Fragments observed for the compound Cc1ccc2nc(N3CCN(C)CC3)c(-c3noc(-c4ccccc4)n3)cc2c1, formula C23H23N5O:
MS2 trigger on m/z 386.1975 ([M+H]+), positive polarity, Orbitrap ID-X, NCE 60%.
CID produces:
42.034|10
77.038|13
84.080|25
95.049|8
105.033|100
208.087|4
209.094|3
226.097|5
285.113|3
311.129|2
329.139|5
